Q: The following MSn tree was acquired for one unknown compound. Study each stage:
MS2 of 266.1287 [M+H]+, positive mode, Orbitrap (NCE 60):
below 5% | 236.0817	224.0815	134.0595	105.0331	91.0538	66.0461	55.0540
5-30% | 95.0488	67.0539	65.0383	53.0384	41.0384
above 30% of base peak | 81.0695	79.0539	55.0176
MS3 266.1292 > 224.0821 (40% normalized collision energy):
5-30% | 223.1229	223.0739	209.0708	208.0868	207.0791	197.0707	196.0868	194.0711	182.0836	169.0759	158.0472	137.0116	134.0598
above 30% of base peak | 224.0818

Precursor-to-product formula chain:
C16H16N3O+ -(C3H6)-> C13H10N3O+
Q: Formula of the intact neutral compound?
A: C16H15N3O
Q: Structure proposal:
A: c1cc(-c2noc(C3CC3C3CC3)n2)c2cc[nH]c2c1
